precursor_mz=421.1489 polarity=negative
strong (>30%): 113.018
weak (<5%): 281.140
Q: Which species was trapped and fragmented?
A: [M-H]-
Q: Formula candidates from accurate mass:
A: C18H18N10O3 (-0.4 ppm), C18H26N6O2S2 (+0.7 ppm), C15H28Cl2N8S (+6.4 ppm), C11H26ClF2N8O3P (+9.4 ppm); 191 CHNOPSFCl formulas within 10 ppm
Q: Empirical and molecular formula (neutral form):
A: C18H26N6O2S2
Q: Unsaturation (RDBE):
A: 9
Q: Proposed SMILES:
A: s1cc(C)nc1NC(=O)NCC1CCCC(CNC(=O)Nc2nc(C)cs2)C1
Q: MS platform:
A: Bruker timsTOF Pro 2
Q: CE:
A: 40 eV
Q: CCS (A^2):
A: 202.0
